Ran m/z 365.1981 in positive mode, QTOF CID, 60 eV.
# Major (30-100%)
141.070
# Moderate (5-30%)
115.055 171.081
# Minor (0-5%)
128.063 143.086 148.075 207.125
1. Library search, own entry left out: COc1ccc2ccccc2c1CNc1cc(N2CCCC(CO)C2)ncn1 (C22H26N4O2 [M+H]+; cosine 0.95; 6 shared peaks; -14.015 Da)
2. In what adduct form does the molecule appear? [M+H]+
3. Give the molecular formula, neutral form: C21H24N4O2
4. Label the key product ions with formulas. 207.125 C10H15N4O+, 171.081 C12H11O+, 141.070 C11H9+, 128.063 C10H8+, 115.055 C9H7+
5. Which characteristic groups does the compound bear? alcohol, methoxy, benzene ring, pyrrolidine, pyrimidine
6. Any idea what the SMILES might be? COc1ccc2ccccc2c1CNc1cc(N2CCCC2CO)ncn1
